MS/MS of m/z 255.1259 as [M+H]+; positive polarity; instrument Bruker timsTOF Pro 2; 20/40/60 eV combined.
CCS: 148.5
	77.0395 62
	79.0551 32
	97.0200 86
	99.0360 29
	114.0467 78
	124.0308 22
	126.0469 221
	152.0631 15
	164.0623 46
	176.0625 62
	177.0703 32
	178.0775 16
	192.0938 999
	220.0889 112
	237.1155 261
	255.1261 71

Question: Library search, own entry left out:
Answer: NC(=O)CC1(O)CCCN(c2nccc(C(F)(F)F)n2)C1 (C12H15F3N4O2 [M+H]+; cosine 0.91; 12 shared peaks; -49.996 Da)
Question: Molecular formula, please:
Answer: C11H15FN4O2
Question: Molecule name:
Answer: 2-[1-(5-fluoropyrimidin-2-yl)-3-hydroxypiperidin-3-yl]acetamide
Question: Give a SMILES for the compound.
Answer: NC(=O)CC1(O)CCCN(c2ncc(F)cn2)C1
